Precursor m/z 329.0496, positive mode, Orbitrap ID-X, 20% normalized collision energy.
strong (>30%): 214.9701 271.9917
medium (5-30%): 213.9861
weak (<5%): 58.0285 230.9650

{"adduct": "[M+H]+", "formula": "C13H17BrN2O3", "fragments": "271.9917 C10H11BrNO3+; 214.9701 C8H8BrO2+; 213.9861 C8H9BrNO+", "smiles": "COc1cc(CNC2CC2)cc(Br)c1OCC(N)=O"}
